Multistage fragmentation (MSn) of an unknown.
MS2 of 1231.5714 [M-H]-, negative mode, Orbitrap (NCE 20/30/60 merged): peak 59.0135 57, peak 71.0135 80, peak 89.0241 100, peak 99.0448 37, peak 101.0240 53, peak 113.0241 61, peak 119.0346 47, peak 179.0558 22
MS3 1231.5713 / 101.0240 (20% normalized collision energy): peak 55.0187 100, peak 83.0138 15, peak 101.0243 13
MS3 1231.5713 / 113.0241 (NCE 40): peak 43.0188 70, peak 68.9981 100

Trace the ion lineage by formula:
C59H91O27-, minus C55H86O24 gives C4H5O3-
C59H91O27-, minus C54H86O24 gives C5H5O3-
{"formula": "C59H92O27", "class": "Prenol lipids / Terpene glycosides", "smiles": "CC=C(C)C(=O)OC1C(OC(C)=O)C2(CO)C(CC1(C)C)C1=CCC3C4(C)CCC(OC5OC(C(=O)O)C(O)C(OC6OCC(O)C(OC7OCC(O)C(O)C7O)C6O)C5OC5OC(CO)C(O)C(O)C5O)C(C)(C)C4CCC3(C)C1(C)C(O)C2O"}
